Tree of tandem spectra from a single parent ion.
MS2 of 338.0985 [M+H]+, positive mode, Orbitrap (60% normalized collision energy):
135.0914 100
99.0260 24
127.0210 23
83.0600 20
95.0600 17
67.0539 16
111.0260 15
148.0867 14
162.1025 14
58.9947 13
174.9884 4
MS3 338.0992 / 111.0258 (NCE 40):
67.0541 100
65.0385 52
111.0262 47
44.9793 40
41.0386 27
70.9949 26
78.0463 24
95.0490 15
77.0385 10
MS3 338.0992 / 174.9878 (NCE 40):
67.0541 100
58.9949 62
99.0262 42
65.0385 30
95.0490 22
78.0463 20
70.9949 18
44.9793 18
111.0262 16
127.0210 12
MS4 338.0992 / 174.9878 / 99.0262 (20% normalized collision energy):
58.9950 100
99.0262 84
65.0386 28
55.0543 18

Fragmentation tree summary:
C15H20N3O2S2+, minus C9H13N3O2S gives C6H7S+
C15H20N3O2S2+, minus C9H13N3 gives C6H7O2S2+, minus CO2S gives C5H7S+
Which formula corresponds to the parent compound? C15H19N3O2S2. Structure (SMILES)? Cc1cc(C)c(S(=O)(=O)N2CCC=C(c3cnn(C)c3)C2)s1.
